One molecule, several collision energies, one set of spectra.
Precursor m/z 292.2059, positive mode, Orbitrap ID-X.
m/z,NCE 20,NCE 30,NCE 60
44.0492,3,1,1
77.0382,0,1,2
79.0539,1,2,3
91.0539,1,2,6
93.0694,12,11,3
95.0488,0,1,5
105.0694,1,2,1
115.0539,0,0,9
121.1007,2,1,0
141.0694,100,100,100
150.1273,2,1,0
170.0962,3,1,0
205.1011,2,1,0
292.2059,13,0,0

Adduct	[M+H]+
Formula	C21H25N
Smiles	CN(CC=CC#CC(C)(C)C)Cc1cccc2ccccc12
Name	terbinafine
